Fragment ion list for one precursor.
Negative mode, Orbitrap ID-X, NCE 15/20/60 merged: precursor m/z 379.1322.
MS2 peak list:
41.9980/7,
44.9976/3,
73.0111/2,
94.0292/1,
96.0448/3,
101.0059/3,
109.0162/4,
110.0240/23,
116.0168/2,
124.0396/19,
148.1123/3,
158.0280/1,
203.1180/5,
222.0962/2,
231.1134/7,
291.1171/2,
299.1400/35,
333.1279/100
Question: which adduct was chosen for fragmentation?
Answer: [M+HCOO]-
Question: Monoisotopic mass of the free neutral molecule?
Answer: 334.1351
Question: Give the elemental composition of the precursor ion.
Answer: C18H23N2O5S-
Question: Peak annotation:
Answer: 231.1134 C13H15N2O2-, 203.1180 C12H15N2O-, 124.0396 C6H6NO2-, 110.0240 C5H4NO2-, 109.0162 C5H3NO2-, 101.0059 C4H5OS-, 96.0448 C5H6NO-, 41.9980 CNO-
Question: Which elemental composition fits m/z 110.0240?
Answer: C5H4NO2-
Question: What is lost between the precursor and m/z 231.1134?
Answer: C5H8O3S
Question: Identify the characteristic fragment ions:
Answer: 41.9980 = cyanate
Question: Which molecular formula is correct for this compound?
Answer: C17H22N2O3S
Question: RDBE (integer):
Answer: 8
Question: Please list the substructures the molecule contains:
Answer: amide, imide, thioether, benzene ring
Question: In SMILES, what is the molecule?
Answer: CC1SCC(=O)N(CC(=O)Nc2ccc(CCCC)cc2)C1=O
